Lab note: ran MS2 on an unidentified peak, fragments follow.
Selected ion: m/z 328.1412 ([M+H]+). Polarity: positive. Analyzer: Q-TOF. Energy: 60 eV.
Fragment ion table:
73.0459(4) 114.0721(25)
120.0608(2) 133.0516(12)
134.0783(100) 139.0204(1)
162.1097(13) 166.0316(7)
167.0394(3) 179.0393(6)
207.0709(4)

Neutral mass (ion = [M+H]+): 328.1412 - 1.0073 = 327.1339 Da.
Of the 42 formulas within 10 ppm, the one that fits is C14H19F2N5S (+3.1 ppm, RDBE 7).
Here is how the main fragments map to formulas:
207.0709 C9H11N4S+, loss of C5H9F2N
179.0393 C7H7N4S+, loss of C7H13F2N
166.0316 C6H6N4S+, loss of C8H14F2N
162.1097 C8H14F2N+, loss of C6H6N4S
134.0783 C6H10F2N+, loss of C8H10N4S
133.0516 C6H5N4+, loss of C8H15F2NS
114.0721 C6H9FN+, loss of C8H11FN4S
Fragments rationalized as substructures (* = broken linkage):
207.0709 *CCCSc1ncnc2c1cnn2C
179.0393 *CSc1ncnc2c1cnn2C
166.0316 *Sc1ncnc2c1cnn2C
162.1097 *CCCN1CCC(F)(F)CC1
Structure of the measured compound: 4,4-difluoro-1-[3-({1-methyl-1H-pyrazolo[3,4-d]pyrimidin-4-yl}sulfanyl)propyl]piperidine, C14H19F2N5S, Cn1ncc2c(SCCCN3CCC(F)(F)CC3)ncnc21.
